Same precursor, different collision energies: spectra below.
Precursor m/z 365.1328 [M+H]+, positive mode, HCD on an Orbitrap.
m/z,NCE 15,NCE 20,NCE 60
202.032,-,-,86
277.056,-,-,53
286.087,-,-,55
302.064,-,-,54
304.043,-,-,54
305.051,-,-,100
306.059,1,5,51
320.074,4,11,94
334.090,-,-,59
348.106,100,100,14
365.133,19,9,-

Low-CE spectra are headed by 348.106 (C21H18NO2S+); high-CE spectra are headed by 305.051 (C18H11NO2S+).
1. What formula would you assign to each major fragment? 348.106 C21H18NO2S+; 334.090 C20H16NO2S+; 320.074 C19H14NO2S+; 306.059 C18H12NO2S+; 305.051 C18H11NO2S+; 304.043 C18H10NO2S+; 302.064 C19H12NOS+; 277.056 C17H11NOS+
2. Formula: C21H20N2O2S
3. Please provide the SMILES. Cc1cc(O)c(-c2ccc(C(C)CN)cc2)c2c1[nH]c(=O)c1sccc12
